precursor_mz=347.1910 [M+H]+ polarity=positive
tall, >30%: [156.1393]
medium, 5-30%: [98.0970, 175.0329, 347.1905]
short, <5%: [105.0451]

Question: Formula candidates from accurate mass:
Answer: C18H26N4OS (+2.9 ppm), C10H22N10O4 (+3.4 ppm), C10H22F4N8O (-4.5 ppm), C17H30O5S (+6.7 ppm), C10H25ClF2N8O (+8.5 ppm); 38 CHNOPSFCl formulas within 10 ppm
Question: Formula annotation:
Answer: C18H26N4OS
Question: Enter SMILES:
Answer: CC(O)CN1CCC(CNCc2csc(-c3ccccn3)n2)CC1
Question: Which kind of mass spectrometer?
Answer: Bruker timsTOF Pro 2
Question: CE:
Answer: stepped 20/40/60 eV
Question: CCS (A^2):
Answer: 173.8
